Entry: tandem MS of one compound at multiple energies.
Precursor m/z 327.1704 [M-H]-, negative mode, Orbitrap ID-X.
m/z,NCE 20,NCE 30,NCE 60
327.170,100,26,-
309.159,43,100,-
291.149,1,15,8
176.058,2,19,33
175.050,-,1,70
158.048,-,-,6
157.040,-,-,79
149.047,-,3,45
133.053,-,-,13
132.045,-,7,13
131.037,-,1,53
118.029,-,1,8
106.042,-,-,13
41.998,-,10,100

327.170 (C19H23N2O3-) rules the low-energy spectrum, and 41.998 (CNO-) rules the high-energy one.
{"formula": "C19H24N2O3", "class": "Benzoic acids and derivatives", "smiles": "CC(CCc1ccccc1)NCC(O)c1ccc(O)c(C(N)=O)c1", "name": "labetalol"}
